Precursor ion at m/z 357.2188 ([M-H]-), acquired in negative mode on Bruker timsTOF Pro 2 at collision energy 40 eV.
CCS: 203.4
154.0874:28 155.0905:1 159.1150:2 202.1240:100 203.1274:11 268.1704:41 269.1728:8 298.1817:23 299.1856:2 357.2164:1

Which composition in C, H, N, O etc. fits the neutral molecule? C21H30N2O3. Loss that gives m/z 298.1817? C2H5NO. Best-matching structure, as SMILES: NC(=O)CC(NC(=O)c1ccc(C2CCCCC2)cc1)C1CCOCC1.
